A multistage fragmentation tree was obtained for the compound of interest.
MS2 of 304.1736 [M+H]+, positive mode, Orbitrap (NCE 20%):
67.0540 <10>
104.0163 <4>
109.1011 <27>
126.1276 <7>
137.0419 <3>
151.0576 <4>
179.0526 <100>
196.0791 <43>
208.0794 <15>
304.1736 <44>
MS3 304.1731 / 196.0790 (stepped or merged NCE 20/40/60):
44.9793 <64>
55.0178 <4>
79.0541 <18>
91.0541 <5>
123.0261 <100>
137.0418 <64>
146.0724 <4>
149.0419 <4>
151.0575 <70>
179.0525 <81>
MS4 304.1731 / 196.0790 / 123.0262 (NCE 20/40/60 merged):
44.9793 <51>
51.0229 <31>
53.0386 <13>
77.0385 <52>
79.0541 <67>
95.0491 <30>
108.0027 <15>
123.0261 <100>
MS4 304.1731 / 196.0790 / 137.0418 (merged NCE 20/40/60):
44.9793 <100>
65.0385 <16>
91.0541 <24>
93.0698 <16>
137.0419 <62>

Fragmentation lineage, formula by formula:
C18H26NOS+, minus C8H12 gives C10H14NOS+, minus C3H7NO gives C7H7S+
C18H26NOS+, minus C8H12 gives C10H14NOS+, minus C2H5NO gives C8H9S+
Which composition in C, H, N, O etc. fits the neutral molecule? C18H25NOS
Assigned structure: C1CCC=C(CCNC(=O)CCSc2ccc(C)cc2)C1
